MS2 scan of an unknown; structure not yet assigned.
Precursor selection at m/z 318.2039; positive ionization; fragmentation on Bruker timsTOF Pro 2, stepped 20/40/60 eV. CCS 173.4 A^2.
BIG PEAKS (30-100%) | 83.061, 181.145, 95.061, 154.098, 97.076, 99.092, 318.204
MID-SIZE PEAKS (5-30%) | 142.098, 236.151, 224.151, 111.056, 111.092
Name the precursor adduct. [M+H]+
Q: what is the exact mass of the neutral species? 317.1964
Molecular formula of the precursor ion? C15H24N7O+
Composition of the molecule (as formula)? C15H23N7O
What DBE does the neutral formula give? 8
SMILES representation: Cc1n[nH]cc1CNC(=O)N1CCN(C)C(c2nccn2C)C1
